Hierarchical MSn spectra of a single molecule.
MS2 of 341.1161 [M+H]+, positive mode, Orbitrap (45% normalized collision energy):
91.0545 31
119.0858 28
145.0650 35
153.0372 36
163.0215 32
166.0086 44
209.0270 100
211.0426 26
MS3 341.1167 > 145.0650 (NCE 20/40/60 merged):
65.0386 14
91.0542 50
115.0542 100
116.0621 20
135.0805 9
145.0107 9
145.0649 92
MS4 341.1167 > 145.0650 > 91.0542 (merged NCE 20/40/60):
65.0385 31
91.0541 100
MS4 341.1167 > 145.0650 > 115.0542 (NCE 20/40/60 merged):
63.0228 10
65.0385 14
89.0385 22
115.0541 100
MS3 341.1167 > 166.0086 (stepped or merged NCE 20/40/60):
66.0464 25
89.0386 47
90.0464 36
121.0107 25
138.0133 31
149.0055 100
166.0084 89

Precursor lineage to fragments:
C15H21N2O5S+ -(C5H12N2O4S)-> C10H9O+ -(C3H2O)-> C7H7+
C15H21N2O5S+ -(C5H12N2O4S)-> C10H9O+ -(CH2O)-> C9H7+
C15H21N2O5S+ -(C7H15N2O3)-> C8H6O2S+
1. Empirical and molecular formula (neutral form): C15H20N2O5S
2. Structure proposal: c1(C(=O)O)ccc(C(C)C)c(S(=O)(=O)N2CCNC(=O)CC2)c1
